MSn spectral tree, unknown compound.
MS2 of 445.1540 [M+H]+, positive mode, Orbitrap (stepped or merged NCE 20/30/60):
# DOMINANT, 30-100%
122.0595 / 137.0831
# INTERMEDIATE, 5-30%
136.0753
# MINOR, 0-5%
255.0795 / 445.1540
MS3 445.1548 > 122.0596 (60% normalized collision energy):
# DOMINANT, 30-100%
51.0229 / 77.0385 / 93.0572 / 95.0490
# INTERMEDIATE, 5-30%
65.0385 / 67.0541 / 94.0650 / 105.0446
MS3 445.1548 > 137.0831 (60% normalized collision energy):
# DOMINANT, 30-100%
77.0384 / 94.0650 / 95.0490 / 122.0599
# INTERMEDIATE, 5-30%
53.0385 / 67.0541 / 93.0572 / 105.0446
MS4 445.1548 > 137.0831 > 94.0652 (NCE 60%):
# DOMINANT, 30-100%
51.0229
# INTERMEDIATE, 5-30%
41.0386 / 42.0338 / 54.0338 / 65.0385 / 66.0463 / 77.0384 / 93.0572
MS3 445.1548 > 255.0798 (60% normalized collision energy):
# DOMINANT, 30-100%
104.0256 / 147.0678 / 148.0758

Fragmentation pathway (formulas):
C21H25N4O5S+ -(C14H17N3O4S)-> C7H8NO+
formula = C21H24N4O5S
smiles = N1(C(=O)c2cn[nH]c2-c2cc(S(=O)(=O)Nc3ccc(OC)cc3C)c(C)o2)CCCC1
name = N-(4-METHOXY-2-METHYLPHENYL)-2-METHYL-5-[4-(PYRROLIDINE-1-CARBONYL)-1H-PYRAZOL-5-YL]FURAN-3-SULFONAMIDE
